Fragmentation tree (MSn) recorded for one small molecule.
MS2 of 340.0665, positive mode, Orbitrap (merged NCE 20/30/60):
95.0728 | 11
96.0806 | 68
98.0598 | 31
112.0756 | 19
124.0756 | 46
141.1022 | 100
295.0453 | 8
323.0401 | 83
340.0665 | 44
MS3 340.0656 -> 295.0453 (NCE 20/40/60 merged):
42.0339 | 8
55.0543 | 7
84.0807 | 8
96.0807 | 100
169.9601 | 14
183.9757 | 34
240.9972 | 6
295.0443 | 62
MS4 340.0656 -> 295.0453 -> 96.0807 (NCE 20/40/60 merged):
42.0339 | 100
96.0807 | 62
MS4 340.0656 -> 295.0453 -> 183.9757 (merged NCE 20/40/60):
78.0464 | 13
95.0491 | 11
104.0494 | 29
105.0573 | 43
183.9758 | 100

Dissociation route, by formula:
C14H19BrN3O2+ -(CH3NO)-> C13H16BrN2O+ -(C7H6BrNO)-> C6H10N+
C14H19BrN3O2+ -(CH3NO)-> C13H16BrN2O+ -(C6H9NO)-> C7H7BrN+
Which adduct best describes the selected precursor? [M+H]+. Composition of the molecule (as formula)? C14H18BrN3O2. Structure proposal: Brc1ccc(NC(=O)CN2CCC(C(N)=O)CC2)cc1.
